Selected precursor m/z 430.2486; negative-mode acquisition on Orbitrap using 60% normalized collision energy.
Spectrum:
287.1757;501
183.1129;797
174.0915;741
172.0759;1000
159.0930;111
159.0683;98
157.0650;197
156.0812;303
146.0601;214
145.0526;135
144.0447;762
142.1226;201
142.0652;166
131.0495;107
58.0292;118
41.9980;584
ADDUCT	[M-H]-
NEUTRAL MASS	431.2573
FORMULA	C27H33N3O2
DIAGNOSTIC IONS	41.9980 = cyanate
SMILES	c1ccc2[nH]cc(CCN3C(=O)c4ccccc4CCC3(C)C(=O)NCCC(C)C)c2c1
